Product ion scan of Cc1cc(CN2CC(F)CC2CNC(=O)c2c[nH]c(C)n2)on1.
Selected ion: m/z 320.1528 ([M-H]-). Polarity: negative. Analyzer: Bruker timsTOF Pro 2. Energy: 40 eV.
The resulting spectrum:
205.1094:100 124.0514:88 81.0458:72 217.1107:46 190.0959:34 138.0673:32 150.0666:27 108.0332:17
